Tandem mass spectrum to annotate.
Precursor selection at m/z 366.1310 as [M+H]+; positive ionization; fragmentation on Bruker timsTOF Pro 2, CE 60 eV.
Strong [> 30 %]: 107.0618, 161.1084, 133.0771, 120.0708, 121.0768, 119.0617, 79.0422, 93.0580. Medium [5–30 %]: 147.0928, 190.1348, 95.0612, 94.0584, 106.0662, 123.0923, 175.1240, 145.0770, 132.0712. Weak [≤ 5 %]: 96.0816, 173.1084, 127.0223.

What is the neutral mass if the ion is [M+H]+? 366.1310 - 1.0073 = 365.1237 Da.
There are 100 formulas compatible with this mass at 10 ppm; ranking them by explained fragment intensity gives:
C16H23Cl2F2N3 0.0 ppm, 100%
C9H16F5N7O3 +0.7 ppm, 100%
C17H23N3O2S2 +1.5 ppm, 97%
Spectrum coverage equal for C17H23N3O2S2 and C16H23Cl2F2N3. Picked C17H23N3O2S2, +1.5 ppm, RDBE 8.
Top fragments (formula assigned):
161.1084 C10H13N2+, loss of C7H11NO2S2
133.0771 C8H9N2+, loss of C9H15NO2S2
121.0768 C7H9N2+, loss of C10H15NO2S2
119.0617 C7H7N2+, loss of C10H17NO2S2
107.0618 C6H7N2+, loss of C11H17NO2S2
Substructure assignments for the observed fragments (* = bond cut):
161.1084 *C1CCN(c2ccncc2)CC1
The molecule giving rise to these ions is Cc1cc(S(=O)(=O)NCC2CCN(c3ccncc3)CC2)sc1C (C17H23N3O2S2).
